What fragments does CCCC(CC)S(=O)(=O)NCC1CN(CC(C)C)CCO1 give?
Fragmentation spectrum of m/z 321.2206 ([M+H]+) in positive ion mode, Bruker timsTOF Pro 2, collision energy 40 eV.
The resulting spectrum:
|mass/charge|RA|
|:---|:---|
|74.0603|12|
|85.1011|4|
|88.0761|19|
|100.0761|28|
|100.1128|6|
|112.1123|6|
|114.0913|4|
|114.1277|6|
|117.1033|3|
|128.1072|4|
|130.1231|39|
|142.1228|19|
|144.1385|17|
|154.1236|5|
|156.1388|100|
|173.1656|48|
